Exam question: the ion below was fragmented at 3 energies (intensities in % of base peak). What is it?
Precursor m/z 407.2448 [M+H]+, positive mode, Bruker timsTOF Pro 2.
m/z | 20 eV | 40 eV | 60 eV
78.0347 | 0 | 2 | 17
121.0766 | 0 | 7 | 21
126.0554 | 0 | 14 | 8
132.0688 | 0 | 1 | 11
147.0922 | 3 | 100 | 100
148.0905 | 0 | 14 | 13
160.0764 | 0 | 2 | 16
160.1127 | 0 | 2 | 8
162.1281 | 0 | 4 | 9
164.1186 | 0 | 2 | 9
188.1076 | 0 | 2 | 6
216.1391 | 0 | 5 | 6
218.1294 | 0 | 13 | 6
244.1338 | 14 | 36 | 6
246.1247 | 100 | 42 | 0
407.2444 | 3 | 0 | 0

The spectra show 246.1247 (C13H16N3O2+) as the strongest signal at low energy, with 147.0922 (C9H11N2+) taking its place at high energy.
Fragmentation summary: 246.1247 C13H16N3O2+, 244.1338 C15H18NO2+, 218.1294 C12H16N3O+, 160.0764 C10H10NO+, 147.0922 C9H11N2+, 132.0688 C8H8N2+, 126.0554 C6H8NO2+, 121.0766 C7H9N2+. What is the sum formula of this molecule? C24H30N4O2. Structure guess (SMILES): c1ccc(N2CCN(C(=O)CCC(=O)N3CCCc4c(C)cc(C)cc43)CC2)nc1.
